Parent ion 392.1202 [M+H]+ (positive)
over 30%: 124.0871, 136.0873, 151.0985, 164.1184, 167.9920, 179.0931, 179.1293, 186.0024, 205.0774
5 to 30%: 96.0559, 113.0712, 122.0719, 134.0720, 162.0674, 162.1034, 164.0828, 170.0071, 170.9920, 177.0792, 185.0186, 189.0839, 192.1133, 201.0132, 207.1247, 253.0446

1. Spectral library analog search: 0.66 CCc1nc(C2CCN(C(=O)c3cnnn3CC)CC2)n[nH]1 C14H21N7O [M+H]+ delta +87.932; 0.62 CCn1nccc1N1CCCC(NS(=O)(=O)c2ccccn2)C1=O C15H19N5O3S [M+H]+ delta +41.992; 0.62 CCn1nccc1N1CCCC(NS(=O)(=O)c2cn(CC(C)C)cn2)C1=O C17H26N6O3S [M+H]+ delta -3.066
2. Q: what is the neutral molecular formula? C17H18FN5O3S
3. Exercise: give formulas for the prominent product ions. 186.0024 C7H5FNO2S+, 179.1293 C9H15N4+, 179.0931 C8H11N4O+, 170.9920 C7H4FO2S+, 167.9920 C7H3FNOS+, 164.1184 C9H14N3+, 136.0873 C7H10N3+, 124.0871 C6H10N3+
4. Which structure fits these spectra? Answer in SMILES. CCn1nccc1N1CCCC(NS(=O)(=O)c2cccc(F)c2C#N)C1=O
5. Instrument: Bruker timsTOF Pro 2
6. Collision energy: 40 eV
7. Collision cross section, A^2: 185.7
